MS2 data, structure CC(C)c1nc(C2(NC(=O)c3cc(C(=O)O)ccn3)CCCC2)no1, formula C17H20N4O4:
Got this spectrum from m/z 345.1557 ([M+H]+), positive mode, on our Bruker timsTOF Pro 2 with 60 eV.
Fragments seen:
**above 30% of base peak** 78.0343 / 109.0767 / 121.0399 / 161.1084
**5-30%** 91.0298 / 92.0498 / 93.0573 / 106.0287 / 106.0658 / 118.0657 / 119.0732 / 120.0812 / 133.0892 / 144.0813 / 163.0868 / 201.1395
